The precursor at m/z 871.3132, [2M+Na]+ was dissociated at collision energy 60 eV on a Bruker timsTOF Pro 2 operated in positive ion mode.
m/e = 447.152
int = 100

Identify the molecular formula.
C21H23F3N2O4
